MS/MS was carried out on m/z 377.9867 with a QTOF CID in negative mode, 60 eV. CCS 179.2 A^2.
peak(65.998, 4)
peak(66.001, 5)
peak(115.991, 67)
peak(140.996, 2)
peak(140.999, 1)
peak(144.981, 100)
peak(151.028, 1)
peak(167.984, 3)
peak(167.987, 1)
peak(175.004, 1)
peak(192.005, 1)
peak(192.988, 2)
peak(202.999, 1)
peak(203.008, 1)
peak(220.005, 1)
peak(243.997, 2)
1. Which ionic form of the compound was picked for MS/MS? [M-H]-
2. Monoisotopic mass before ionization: 378.9938
3. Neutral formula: C13H9Cl2F2N3O4
4. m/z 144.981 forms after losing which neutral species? C9H6ClF2NO2
5. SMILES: O=C(Cn1cc(Cl)c(=O)[nH]c1=O)Nc1ccc(OC(F)F)c(Cl)c1
